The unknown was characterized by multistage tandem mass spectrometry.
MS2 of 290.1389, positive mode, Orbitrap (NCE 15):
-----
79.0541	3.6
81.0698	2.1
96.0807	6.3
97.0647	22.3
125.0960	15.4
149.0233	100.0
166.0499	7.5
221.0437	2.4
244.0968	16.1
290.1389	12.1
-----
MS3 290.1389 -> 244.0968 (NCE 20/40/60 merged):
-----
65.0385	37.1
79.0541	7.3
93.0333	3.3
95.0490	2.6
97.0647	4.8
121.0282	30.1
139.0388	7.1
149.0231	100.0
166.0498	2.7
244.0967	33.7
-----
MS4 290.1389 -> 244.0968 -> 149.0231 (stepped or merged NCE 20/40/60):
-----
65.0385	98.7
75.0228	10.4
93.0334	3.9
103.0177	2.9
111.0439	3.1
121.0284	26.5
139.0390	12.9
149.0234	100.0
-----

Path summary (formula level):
C16H20NO4+ -(C2H6O)-> C14H14NO3+ -(C6H9N)-> C8H5O3+
adduct: [M+H]+
formula: C16H19NO4
smiles: CCOC1CC2(C1)CC2NC(=O)c1cccc(C(=O)O)c1
